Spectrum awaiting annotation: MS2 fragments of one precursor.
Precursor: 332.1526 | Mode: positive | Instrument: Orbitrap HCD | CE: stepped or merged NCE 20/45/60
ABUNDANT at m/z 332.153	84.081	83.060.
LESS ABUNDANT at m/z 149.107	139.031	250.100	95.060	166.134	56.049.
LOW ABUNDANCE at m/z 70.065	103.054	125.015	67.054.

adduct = [M+H]+
precursor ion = C18H23ClN3O+
formula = C18H22ClN3O
smiles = c1(CCC(=O)N2CCCCC2c2ccnn2C)cccc(Cl)c1
